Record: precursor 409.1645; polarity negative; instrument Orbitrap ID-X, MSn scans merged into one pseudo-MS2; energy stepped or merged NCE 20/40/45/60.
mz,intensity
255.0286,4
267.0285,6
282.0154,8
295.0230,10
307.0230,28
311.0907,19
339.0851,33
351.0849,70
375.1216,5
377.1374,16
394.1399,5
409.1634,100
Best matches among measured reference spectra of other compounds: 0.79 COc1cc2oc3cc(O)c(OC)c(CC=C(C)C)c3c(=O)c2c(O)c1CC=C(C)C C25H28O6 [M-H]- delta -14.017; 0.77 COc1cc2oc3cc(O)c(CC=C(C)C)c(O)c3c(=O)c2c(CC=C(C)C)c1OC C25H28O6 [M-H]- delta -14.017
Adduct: [M-H]-
Theoretical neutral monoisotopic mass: 410.1729
Formulas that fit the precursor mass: C19H26F4O5 (+0.3 ppm), C24H26O6 (-2.8 ppm), C20H23ClN8 (-4.0 ppm), C12H23F5N6O4 (+4.1 ppm); 68 CHNOPSFCl formulas within 5 ppm
What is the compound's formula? C24H26O6
What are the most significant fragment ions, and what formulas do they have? 377.1374 C23H21O5-, 375.1216 C23H19O5-, 339.0851 C19H15O6-, 311.0907 C18H15O5-, 267.0285 C15H7O5-
List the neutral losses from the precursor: CH4O (methanol) to 377.1374
Compound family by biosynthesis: Shikimates and Phenylpropanoids / Xanthones / Plant xanthones
Putative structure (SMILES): COc1c(O)cc2c(=O)c3c(O)cc(O)c(CC=C(C)C)c3oc2c1CC=C(C)C
What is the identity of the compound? Cratoxyarborenone E
In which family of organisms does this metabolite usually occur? Hypericaceae
